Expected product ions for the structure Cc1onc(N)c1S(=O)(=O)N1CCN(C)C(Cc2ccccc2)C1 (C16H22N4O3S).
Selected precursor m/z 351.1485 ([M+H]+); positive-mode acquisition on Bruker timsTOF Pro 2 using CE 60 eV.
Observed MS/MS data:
99.0925:100[C5H11N2+] 115.0553:17[C9H7+] 70.0660:15[C4H8N+] 117.0707:14[C9H9+] 91.0552:13[C7H7+] 98.0848:13[C5H10N2+] 146.0971:12[C10H12N+] 83.0613:9[C4H7N2+] 84.0694:9[C4H8N2+] 144.0817:7[C10H10N+] 97.0766:5[C5H9N2+] 105.0711:4[C8H9+] 161.0016:3[C4H5N2O3S+] 131.0737:3[C9H9N+] 132.0814:3[C9H10N+]
Ion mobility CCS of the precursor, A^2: 180.1
